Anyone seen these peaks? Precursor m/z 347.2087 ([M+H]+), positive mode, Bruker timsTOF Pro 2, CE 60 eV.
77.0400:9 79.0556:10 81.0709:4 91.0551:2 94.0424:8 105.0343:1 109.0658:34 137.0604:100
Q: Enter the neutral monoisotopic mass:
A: 346.2005
Q: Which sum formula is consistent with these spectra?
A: C18H26N4O3
Q: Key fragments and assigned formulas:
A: 137.0604 C8H9O2+; 109.0658 C7H9O+; 79.0556 C6H7+
Q: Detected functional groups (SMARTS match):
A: alcohol, methoxy, tertiary amine, benzene ring, pyrrolidine
Q: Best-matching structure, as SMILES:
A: COc1ccc(CN2CCC(O)(Cn3ccnn3)C2)c(OC(C)C)c1
